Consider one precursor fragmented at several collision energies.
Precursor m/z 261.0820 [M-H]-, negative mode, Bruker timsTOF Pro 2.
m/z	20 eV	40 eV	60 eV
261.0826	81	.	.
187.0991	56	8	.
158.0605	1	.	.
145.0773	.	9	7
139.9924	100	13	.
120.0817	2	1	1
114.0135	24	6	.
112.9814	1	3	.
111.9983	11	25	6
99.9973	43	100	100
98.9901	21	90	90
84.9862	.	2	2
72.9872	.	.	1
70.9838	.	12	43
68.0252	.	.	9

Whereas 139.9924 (C4H2N3OS-) is the most intense fragment under gentle conditions, 99.9973 (C2H2N3S-) prevails under harsh ones.
Assign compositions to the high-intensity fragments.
139.9924 C4H2N3OS-; 114.0135 C3H4N3S-; 111.9983 C3H2N3S-; 99.9973 C2H2N3S-; 70.9838 C2HNS-
Proposed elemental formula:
C12H14N4OS
Resolved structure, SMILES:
Cc1ccc(C)c(NC(=O)CSc2nnc[nH]2)c1
